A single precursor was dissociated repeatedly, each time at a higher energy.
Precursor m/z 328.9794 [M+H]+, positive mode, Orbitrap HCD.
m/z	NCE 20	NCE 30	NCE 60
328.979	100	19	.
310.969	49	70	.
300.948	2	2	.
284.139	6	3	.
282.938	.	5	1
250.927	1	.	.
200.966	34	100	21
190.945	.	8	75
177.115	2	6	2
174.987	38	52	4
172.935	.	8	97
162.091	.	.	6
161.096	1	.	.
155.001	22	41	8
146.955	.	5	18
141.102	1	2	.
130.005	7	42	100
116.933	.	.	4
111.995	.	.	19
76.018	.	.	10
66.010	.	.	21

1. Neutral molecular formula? C11H10BrClN4O
2. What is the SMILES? CCn1ncc(Br)c1C(=O)Nc1ccc(Cl)cn1
